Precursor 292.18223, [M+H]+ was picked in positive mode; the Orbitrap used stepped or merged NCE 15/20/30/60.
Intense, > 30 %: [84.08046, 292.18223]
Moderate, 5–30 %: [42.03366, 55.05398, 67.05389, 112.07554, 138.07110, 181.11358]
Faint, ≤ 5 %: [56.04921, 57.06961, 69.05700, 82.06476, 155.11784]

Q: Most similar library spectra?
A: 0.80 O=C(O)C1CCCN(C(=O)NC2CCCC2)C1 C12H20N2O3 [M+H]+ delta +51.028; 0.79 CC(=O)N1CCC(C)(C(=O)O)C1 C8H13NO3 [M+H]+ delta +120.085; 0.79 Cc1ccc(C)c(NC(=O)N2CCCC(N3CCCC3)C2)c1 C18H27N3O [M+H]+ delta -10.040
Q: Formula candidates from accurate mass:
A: C16H22FN3O (+0.9 ppm), C18H26ClN (-1.5 ppm), C14H27FNO2P (-4.8 ppm), C19H21N3 (+4.8 ppm); 5 CHNOPSFCl formulas within 5 ppm
Q: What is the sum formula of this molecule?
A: C16H22FN3O
Q: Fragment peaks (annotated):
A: 181.11358 C10H14FN2+; 112.07554 C6H10NO+; 84.08046 C5H10N+
Q: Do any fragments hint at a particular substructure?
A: 57.06961 = butyl cation
Q: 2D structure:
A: CC1(C(=O)N2CCN(c3ccccc3F)CC2)CCNC1
